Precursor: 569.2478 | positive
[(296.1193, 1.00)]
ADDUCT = [2M+Na]+
FORMULA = C12H17F2N3O2
RDBE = 5
INSTRUMENT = Bruker timsTOF Pro 2
COLLISION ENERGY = 20 eV
CCS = 232.1
